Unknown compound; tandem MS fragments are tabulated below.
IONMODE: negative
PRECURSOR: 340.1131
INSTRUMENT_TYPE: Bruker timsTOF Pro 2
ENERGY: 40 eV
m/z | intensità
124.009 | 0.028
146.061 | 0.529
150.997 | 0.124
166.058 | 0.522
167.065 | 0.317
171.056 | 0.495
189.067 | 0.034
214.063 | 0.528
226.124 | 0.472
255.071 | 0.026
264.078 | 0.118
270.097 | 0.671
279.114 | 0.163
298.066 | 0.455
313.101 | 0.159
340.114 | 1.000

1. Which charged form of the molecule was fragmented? [M-H]-
2. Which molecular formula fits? C18H19N3O2S
3. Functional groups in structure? amide, lactam, benzene ring, thiazole
4. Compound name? N-(6-methyl-4,5,6,7-tetrahydro-1,3-benzothiazol-2-yl)-2-oxo-1,2,3,4-tetrahydroquinoline-6-carboxamide
5. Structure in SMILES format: CC1CCc2nc(NC(=O)c3ccc4c(c3)CCC(=O)N4)sc2C1
